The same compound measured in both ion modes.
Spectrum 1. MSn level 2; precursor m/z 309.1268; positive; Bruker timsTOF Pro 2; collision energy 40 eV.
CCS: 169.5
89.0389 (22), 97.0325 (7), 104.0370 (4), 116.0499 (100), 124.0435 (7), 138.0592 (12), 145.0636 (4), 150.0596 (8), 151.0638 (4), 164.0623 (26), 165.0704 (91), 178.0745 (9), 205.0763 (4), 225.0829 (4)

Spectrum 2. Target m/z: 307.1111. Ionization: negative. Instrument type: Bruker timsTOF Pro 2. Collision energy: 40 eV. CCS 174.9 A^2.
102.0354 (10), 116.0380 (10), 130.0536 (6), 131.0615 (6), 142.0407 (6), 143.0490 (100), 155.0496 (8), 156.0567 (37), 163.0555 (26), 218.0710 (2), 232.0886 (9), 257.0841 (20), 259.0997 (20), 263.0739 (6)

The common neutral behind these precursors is 308.1195 from 309.1268 as [M+H]+, 308.1184 from 307.1111 as [M-H]-.
Which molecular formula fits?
C16H13FN6
What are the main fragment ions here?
from the [M+H]+ precursor, 225.0829 C14H10FN2+, 205.0763 C14H9N2+, 116.0499 C8H6N+, 89.0389 C7H5+
What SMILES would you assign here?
Cc1nnnn1-c1cc(NCc2cccc(C#N)c2)ccc1F
What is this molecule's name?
3-({[4-fluoro-3-(5-methyl-1H-1,2,3,4-tetrazol-1-yl)phenyl]amino}methyl)benzonitrile
